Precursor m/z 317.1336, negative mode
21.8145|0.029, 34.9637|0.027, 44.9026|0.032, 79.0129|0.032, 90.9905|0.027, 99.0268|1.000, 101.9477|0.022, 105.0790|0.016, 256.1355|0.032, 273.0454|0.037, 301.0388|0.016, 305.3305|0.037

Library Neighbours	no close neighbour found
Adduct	[M-H]-
Candidate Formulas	C17H22N2O2S (+2.1 ppm), C15H24FO4P (+3.9 ppm), C9H19ClN10O (-7.2 ppm), C9H21ClF2N6O2 (+8.2 ppm); 46 CHNOPSFCl formulas within 10 ppm
Formula	C17H22N2O2S
Groups	amide, alcohol, benzene ring, thiazole
Smiles	Cc1ccc(CC(CO)NC(=O)c2scnc2C(C)C)cc1
Name	N-[1-hydroxy-3-(4-methylphenyl)propan-2-yl]-4-(propan-2-yl)-1,3-thiazole-5-carboxamide
Instrument	Bruker timsTOF Pro 2
Collision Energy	60 eV
Ccs	200.3
